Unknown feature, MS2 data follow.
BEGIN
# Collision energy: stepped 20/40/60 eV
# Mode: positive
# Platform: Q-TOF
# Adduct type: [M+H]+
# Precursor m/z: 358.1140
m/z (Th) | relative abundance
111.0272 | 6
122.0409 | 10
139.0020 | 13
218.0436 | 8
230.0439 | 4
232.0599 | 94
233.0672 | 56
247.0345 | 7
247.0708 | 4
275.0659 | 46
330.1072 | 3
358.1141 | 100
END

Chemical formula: C17H16FN5OS. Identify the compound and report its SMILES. Cc1n[nH]nc1C(=O)NC1CCCc2nc(-c3ccc(F)cc3)sc21.
